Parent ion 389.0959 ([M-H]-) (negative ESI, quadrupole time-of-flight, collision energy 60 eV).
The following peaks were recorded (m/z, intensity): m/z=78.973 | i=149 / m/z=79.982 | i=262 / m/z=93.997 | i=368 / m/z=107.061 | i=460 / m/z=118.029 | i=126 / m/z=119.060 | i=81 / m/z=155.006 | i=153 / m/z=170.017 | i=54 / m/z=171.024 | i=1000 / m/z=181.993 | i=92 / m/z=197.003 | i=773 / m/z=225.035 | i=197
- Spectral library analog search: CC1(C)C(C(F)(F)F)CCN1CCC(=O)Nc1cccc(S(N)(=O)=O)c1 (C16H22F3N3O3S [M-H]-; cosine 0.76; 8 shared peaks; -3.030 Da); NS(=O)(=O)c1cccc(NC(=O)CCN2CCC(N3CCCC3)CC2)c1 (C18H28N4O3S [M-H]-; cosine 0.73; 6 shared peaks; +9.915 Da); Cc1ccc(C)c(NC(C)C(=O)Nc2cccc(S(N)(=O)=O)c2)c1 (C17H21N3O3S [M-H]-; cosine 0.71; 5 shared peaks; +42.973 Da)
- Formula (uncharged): C14H22N4O5S2
- Key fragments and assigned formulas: 225.035 C9H9N2O3S-; 197.003 C7H5N2O3S-; 119.060 C7H7N2-; 118.029 C7H4NO-; 107.061 C6H7N2-; 93.997 CH4NO2S-; 79.982 H2NO2S-; 78.973 HNO2S-
- Can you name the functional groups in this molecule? amide; tertiary amine; sulfonamide; benzene ring; piperazine
- Candidate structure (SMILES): CS(=O)(=O)N1CCN(CCC(=O)Nc2cccc(S(N)(=O)=O)c2)CC1
